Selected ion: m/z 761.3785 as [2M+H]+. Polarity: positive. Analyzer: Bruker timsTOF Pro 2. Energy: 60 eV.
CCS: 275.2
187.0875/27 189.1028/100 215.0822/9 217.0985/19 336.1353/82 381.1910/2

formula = C21H24N4O3
smiles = CCCn1c(=O)n(CC(=O)Nc2cccc(C(=O)N(C)C)c2)c2ccccc21
